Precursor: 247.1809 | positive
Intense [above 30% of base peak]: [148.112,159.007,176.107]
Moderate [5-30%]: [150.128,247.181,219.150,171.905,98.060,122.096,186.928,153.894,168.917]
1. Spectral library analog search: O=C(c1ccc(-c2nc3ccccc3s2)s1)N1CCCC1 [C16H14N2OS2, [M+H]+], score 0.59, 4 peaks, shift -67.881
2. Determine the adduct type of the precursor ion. [M+H-H2O]+
3. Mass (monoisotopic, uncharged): 264.1838
4. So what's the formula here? C15H24N2O2
5. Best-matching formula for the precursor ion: C15H23N2O+
6. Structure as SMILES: O=C1CCCC2C3CCC[N+]4([O-])CCCC(CN12)C34
7. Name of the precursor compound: Oxymatrine
8. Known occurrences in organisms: Sophora flavescens, Sophora tonkinensis, Sophora alopecuroides, Sophora pachycarpa, among others
9. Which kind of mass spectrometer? Orbitrap ID-X
10. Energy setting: NCE 45%
